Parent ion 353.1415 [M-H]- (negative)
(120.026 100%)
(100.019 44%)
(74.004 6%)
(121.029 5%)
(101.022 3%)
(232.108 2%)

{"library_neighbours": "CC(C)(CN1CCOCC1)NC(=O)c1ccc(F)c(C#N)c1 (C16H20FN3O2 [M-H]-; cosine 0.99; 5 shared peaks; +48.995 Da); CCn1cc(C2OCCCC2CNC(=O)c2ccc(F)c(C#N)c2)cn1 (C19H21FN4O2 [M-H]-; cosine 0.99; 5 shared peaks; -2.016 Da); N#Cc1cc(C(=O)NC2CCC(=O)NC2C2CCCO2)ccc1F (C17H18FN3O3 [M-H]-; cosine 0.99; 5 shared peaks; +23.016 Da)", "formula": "C19H19FN4O2", "rdbe": "12", "smiles": "N#Cc1cc(C(=O)NC2CCOC2c2cnn(CC3CC3)c2)ccc1F", "instrument": "Bruker timsTOF Pro 2", "collision_energy": "40 eV", "ccs": "188.7"}
